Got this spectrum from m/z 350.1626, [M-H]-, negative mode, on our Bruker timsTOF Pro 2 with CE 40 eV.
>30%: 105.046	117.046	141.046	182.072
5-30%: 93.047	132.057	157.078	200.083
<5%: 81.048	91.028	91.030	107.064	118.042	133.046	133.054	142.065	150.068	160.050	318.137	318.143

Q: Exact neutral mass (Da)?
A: 351.1695
Q: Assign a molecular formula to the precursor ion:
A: C19H20N5O2-
Q: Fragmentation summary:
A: 200.083 C11H10N3O-; 182.072 C11H8N3-; 157.078 C10H9N2-; 141.046 C9H5N2-; 132.057 C7H6N3-; 117.046 C7H5N2-; 105.046 C6H5N2-; 93.047 C5H5N2-
Q: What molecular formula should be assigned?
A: C19H21N5O2
Q: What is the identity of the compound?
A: 1-{4-[(4R)-2-(1H-imidazol-2-yl)-4-methoxypyrrolidine-1-carbonyl]phenyl}-5-methyl-1H-pyrazole
Q: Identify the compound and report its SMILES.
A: COC1CC(c2ncc[nH]2)N(C(=O)c2ccc(-n3nccc3C)cc2)C1
